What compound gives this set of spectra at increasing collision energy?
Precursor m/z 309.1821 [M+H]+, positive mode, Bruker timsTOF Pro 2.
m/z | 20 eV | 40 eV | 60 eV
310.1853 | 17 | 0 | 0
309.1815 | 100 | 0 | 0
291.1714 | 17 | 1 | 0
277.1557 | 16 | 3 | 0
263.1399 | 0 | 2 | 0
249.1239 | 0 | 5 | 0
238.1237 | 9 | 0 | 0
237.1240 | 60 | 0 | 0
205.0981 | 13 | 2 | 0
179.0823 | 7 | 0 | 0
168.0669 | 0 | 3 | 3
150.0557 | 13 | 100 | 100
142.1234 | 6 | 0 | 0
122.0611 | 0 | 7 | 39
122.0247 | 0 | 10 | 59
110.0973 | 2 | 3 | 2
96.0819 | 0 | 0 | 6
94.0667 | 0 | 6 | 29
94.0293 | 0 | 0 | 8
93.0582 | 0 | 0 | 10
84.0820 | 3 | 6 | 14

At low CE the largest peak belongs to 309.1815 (C16H25N2O4+); by high CE, 150.0557 (C8H8NO2+) is largest.
1. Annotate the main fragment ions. 291.1714 C16H23N2O3+, 277.1557 C15H21N2O3+, 237.1240 C12H17N2O3+, 205.0981 C11H13N2O2+, 150.0557 C8H8NO2+, 122.0611 C7H8NO+, 122.0247 C6H4NO2+, 94.0667 C6H8N+
2. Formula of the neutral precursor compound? C16H24N2O4
3. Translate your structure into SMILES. c1(C(=O)N2CC(COC)OC(C)(C)C2)coc(C2CCC2)n1
4. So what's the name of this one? 4-(2-cyclobutyl-1,3-oxazole-4-carbonyl)-6-(methoxymethyl)-2,2-dimethylmorpholine
